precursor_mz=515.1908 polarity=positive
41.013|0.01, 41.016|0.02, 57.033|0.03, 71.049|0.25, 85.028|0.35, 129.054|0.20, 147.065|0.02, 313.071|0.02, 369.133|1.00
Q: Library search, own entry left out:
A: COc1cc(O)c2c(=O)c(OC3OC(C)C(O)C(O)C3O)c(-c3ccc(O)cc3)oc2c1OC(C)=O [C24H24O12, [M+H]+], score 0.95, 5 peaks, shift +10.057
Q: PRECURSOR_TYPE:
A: [M+H]+
Q: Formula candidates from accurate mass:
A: C13H24F6N10O5 (0.0 ppm), C27H30O10 (-0.7 ppm), C20H36ClN2O9P (-2.3 ppm); 222 CHNOPSFCl formulas within 5 ppm
Q: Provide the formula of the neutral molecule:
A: C27H30O10
Q: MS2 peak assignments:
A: 369.133 C21H21O6+; 129.054 C6H9O3+; 85.028 C4H5O2+; 71.049 C4H7O+
Q: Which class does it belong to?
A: Flavonoids / Flavonoid glycosides
Q: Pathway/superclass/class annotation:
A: Shikimates and Phenylpropanoids > Flavonoids
Q: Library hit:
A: Baohuoside I
Q: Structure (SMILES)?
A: COc1ccc(-c2oc3c(CC=C(C)C)c(O)cc(O)c3c(=O)c2OC2OC(C)C(O)C(O)C2O)cc1
Q: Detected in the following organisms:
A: Epimedium sagittatum, Epimedium pubescens, Epimedium acuminatum, Epimedium sempervirens and 7 more
Q: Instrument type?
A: Orbitrap ID-X
Q: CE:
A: NCE 20%
